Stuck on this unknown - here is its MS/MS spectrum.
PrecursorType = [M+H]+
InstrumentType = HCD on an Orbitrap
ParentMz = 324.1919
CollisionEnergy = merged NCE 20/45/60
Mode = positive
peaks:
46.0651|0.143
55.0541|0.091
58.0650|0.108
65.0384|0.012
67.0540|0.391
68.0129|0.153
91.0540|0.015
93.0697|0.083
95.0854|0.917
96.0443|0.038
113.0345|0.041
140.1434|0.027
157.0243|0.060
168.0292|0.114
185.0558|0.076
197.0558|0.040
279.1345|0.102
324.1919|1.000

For [M+H]+ the neutral molecule weighs 324.1919 - 1.0073 = 323.1846.
Note: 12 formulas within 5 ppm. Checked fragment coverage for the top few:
C16H25N3O4 +0.4 ppm, 100%
C14H27F2N3OS +1.0 ppm, 98%
C16H31ClFNS -1.1 ppm, 79%
C9H25N9O2S -1.8 ppm, 87%
C10H26N7O3P +3.6 ppm, 83%
The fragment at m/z 113.0345 argues against C14H27F2N3OS, since only C16H25N3O4 gives a fit, namely C4H5N2O2+.
Highest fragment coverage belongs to C16H25N3O4, which deviates by +0.4 ppm and has RDBE 6.
The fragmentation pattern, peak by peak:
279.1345 C14H19N2O4+, loss of dimethylamine or ethylamine (C2H7N)
168.0292 C7H6NO4+, loss of C9H20N2
95.0854 C7H11+, loss of C9H15N3O4
93.0697 C7H9+, loss of C9H17N3O4
68.0129 C3H2NO+, loss of C13H24N2O3
67.0540 C5H7+, loss of C11H19N3O4
58.0650 C3H8N+, loss of C13H18N2O4; dimethyliminium
55.0541 C4H7+, loss of C12H19N3O4
46.0651 C2H8N+, loss of C14H18N2O4
Final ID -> CCOC(=O)c1cc(C(=O)NCC2(CN(C)C)CCCC2)on1 | C16H25N3O4
